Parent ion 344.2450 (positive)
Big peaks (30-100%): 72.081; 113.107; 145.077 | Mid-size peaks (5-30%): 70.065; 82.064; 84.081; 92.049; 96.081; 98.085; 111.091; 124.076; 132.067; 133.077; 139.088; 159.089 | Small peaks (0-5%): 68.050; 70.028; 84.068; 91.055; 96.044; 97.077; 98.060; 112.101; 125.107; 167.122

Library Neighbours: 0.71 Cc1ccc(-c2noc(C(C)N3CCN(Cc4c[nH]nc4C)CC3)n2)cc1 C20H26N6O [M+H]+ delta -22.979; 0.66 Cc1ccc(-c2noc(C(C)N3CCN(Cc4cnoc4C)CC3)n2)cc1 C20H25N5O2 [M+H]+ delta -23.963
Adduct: [M+H]+
Candidate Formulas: C19H29N5O (+1.5 ppm), C17H34N3O2P (-3.3 ppm), C13H31F2N5O3 (-5.2 ppm); 12 CHNOPSFCl formulas within 10 ppm
Formula: C19H29N5O
Fragments: 145.077 C9H9N2+; 113.107 C6H13N2+; 72.081 C4H10N+
Smiles: Cc1nc2ccccc2n1CCC(=O)N1CCN(CCN(C)C)CC1
Instrument: Bruker timsTOF Pro 2
Collision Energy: 60 eV
Ccs: 172.1
